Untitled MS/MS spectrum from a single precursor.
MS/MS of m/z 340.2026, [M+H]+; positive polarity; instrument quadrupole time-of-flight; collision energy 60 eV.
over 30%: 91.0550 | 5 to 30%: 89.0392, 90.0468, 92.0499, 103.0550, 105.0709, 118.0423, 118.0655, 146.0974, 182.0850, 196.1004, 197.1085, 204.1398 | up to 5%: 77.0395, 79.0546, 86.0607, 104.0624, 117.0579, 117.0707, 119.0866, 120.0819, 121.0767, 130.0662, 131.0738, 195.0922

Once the [M+H]+ adduct is accounted for, M = 340.2026 - 1.0073 = 339.1953 Da.
Within 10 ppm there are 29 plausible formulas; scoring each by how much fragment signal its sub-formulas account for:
C17H26FN3O3 -1.5 ppm, 88%
C20H25N3O2 +1.9 ppm, 100%
C13H22FN9O +6.5 ppm, 93%
C16H21N9 +9.8 ppm, 88%
On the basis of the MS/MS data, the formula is C20H25N3O2 (+1.9 ppm; 10 rings and double bonds).
Assigned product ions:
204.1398 C13H18NO+, loss of C7H8N2O
197.1085 C13H13N2+, loss of C7H13NO2
146.0974 C10H12N+, loss of C10H14N2O2
91.0550 C7H7+, loss of C13H19N3O2; benzyl/tropylium
90.0468 C7H6+, loss of C13H20N3O2
Substructures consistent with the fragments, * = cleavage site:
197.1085 *c1ccc(CNc2cc(C)ccn2)cc1
91.0550 *Cc1ccc(*)cc1
90.0468 *Cc1ccc(*)cc1
Conclusion: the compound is Cc1ccnc(NCc2ccc(C(=O)N3CC(C)OC(C)C3)cc2)c1, formula C20H25N3O2.
